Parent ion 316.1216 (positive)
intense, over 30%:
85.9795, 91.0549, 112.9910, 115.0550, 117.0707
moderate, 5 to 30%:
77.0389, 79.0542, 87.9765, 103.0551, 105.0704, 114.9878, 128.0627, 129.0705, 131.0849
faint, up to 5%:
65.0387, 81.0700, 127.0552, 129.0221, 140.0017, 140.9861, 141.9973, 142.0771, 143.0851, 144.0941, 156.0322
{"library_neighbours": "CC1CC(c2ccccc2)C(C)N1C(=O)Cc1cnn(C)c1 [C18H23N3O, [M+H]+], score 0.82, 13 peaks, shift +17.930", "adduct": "[M+H]+", "neutral_mass": "315.1138", "candidate_formulas": "C17H18ClN3O (+1.5 ppm), C15H23ClNO2P (-3.7 ppm), C16H23Cl2NO (-4.3 ppm), C18H13N5O (+7.3 ppm), C12H20F3NO3S (+8.6 ppm); 43 CHNOPSFCl formulas within 10 ppm", "formula": "C17H18ClN3O", "smiles": "CC1CC(c2ccccc2)C(C)N1C(=O)c1ncncc1Cl", "instrument": "Bruker timsTOF Pro 2", "collision_energy": "60 eV", "ccs": "169.7"}
